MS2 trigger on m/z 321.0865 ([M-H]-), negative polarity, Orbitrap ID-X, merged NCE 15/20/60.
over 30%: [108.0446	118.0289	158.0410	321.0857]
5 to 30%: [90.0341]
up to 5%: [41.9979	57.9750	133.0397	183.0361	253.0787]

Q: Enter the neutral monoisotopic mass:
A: 322.0951
Q: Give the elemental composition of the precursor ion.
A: C16H15F2N2OS-
Q: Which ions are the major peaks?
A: 118.0289 C7H4NO-, 108.0446 C6H6NO-, 90.0341 C6H4N-
Q: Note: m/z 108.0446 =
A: C6H6NO-
Q: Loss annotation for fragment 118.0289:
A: C9H11F2NS
Q: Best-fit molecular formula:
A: C16H16F2N2OS
Q: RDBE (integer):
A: 9
Q: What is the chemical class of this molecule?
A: Benzene and substituted derivatives / N-phenylthioureas
Q: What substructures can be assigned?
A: aniline nitrogen, benzene ring
Q: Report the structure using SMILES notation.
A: S=C(NCCc1ccccc1)Nc1ccccc1OC(F)F
